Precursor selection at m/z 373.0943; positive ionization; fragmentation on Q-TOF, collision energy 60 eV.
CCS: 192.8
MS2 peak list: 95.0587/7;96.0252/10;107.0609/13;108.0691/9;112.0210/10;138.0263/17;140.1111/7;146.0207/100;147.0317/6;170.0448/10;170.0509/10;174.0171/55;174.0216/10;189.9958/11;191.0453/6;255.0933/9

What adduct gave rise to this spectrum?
[M+H]+
Top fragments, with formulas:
189.9958 C9H4NO2S+, 174.0171 C7H3F3NO+, 146.0207 C6H3F3N+, 107.0609 C6H7N2+, 95.0587 C5H7N2+
Annotation, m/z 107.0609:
C6H7N2+
Q: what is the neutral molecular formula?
C15H15F3N4O2S
Substructures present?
amide, pyridine, pyrazole, trifluoromethyl
Structural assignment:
Cn1cc(C2CS(=O)CCN2C(=O)c2ccc(C(F)(F)F)nc2)cn1
